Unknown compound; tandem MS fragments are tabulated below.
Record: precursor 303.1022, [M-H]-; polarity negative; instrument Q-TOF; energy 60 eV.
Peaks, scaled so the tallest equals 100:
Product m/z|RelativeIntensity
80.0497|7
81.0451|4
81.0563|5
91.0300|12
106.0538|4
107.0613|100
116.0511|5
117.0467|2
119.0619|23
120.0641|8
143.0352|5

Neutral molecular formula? C15H17ClN4O
Elucidated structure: C1(c2ccn[nH]2)CCCN1C(=O)c1cc(NC)ccc1Cl
